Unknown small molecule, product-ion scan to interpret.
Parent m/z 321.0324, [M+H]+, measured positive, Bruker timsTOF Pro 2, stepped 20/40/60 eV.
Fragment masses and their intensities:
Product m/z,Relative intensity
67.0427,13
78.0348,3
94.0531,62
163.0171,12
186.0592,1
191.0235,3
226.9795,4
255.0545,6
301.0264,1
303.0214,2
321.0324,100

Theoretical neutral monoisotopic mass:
320.0243
Best-matching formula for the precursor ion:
C12H9F4N2O2S+
What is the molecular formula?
C12H8F4N2O2S
Structure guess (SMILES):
FC(F)(F)c1cc(S(=O)(=O)Nc2ccccn2)ccc1F
